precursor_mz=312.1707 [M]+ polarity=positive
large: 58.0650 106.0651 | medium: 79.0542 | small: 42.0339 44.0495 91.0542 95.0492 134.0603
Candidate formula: C18H22N3O2+. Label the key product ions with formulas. 106.0651 C7H8N+; 79.0542 C6H7+; 58.0650 C3H8N+. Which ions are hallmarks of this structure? 58.0650 = dimethyliminium. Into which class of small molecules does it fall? Amino acids, peptides, and analogues. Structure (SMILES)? C[N+](C)(CC(=O)Nc1ccccc1)CC(=O)Nc1ccccc1. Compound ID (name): Carcainium. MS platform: Orbitrap ID-X. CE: 60% (normalized).
